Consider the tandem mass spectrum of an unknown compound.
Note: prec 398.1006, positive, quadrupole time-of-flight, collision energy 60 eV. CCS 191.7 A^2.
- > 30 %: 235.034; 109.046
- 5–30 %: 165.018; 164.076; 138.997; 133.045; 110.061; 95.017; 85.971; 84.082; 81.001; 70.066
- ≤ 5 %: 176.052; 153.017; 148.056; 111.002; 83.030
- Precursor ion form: [M+H]+
- So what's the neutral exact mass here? 397.0930
- Precursor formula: C17H21FN3O3S2+
- Proposed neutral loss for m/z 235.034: C6H13NO2S
- Are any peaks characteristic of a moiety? 109.046 = fluorobenzyl, 70.066 = pyrrolinium (proline/pyrrolidine immonium)
- What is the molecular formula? C17H20FN3O3S2
- Predicted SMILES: CS(=O)(=O)CC1CCCN1C(=O)Nc1ncc(Cc2ccc(F)cc2)s1
